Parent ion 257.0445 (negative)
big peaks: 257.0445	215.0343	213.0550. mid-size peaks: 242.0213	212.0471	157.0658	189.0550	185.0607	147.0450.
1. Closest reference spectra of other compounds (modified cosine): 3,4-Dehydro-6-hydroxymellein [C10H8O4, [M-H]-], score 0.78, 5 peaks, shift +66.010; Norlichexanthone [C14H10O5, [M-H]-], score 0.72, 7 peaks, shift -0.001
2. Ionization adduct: [M-H]-
3. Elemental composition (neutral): C14H10O5
4. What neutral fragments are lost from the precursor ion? CH3 (a methyl radical) to 242.0213
5. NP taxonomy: Shikimates and Phenylpropanoids > Coumarins > Isocoumarins
6. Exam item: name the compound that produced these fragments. Alternariol
7. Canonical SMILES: c1c(O)cc(C)c2c1oc(=O)c1c(O)cc(O)cc12
8. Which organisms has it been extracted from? Alternaria alternata, Alternaria tenuis, Alternaria cucumerina, Alternaria dauci and 1 more
9. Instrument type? Orbitrap ID-X
10. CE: 45% (normalized)
